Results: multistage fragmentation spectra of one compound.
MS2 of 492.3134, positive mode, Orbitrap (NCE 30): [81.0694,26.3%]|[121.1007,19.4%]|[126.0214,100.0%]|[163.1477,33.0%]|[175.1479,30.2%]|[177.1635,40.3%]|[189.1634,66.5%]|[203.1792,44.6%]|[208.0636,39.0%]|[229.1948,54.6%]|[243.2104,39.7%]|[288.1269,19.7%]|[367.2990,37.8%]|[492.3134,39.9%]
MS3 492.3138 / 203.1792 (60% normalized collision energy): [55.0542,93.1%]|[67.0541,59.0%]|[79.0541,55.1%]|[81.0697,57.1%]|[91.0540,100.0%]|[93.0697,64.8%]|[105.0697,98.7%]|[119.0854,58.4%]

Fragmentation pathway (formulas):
C28H46NO4S+, minus C13H23NO4S gives C15H23+
Q: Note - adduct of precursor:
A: [M+H-2H2O]+
Q: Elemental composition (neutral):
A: C28H49NO6S
Q: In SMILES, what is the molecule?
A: C1CC(O)CC2C(CC)C(O)C3C4CCC(C(C)CCC(=O)NCCS(=O)(=O)O)C4(C)CCC3C12C
Q: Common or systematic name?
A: Tauro-Obeticholic acid
